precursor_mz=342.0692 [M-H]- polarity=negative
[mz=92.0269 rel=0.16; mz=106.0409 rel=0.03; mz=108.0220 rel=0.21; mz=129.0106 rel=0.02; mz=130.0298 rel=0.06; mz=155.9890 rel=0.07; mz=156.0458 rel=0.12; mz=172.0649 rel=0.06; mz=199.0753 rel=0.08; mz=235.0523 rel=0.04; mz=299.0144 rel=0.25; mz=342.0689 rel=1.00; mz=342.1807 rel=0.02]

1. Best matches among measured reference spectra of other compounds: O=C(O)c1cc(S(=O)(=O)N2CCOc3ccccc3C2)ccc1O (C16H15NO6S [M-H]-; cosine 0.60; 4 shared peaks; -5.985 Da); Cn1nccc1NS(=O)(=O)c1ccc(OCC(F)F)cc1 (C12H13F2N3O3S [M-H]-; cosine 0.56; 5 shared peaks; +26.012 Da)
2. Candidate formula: C14H18ClN3O3S
3. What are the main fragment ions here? 299.0144 C11H10ClN3O3S-
4. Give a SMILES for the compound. Cc1nn(C)c(NS(=O)(=O)c2ccc(OC(C)C)cc2)c1Cl
5. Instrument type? Bruker timsTOF Pro 2
6. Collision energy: stepped 20/40/60 eV
7. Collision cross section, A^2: 178.3
